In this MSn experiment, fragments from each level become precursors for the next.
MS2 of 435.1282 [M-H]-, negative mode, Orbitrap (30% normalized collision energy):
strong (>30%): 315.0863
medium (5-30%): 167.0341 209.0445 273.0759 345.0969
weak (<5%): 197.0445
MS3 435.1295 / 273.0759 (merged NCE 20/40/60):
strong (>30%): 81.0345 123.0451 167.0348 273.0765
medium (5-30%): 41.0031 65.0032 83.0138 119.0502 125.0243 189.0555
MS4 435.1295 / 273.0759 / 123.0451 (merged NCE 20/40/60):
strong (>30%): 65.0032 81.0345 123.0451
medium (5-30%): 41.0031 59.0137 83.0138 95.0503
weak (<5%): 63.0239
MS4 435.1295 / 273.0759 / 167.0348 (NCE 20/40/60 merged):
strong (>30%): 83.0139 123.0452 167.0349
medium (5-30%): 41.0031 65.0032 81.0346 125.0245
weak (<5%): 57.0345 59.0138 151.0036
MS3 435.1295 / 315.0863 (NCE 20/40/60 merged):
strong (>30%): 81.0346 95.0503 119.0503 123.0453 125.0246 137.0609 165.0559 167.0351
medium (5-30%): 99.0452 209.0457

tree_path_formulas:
C21H23O10-, minus C6H10O5 gives C15H13O5-, minus C8H6O3 gives C7H7O2-
C21H23O10-, minus C6H10O5 gives C15H13O5-, minus C7H6O gives C8H7O4-
C21H23O10-, minus C4H8O4 gives C17H15O6-
formula	C21H24O10
np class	Shikimates and Phenylpropanoids / Flavonoids / Chalcones
smiles	O=C(CCc1ccc(O)cc1)c1c(O)cc(O)c(C2OC(CO)C(O)C(O)C2O)c1O
name	Nothofagin
main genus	Aspalathus
